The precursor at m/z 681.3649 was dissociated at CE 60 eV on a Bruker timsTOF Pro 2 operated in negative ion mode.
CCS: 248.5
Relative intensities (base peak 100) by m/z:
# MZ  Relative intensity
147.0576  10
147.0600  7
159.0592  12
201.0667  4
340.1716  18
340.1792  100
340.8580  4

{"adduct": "[2M-H]-", "formula": "C18H23N5O2", "smiles": "Cc1[nH]c(=O)c(C#N)c(C)c1CCC(=O)NCCCn1ccnc1C"}
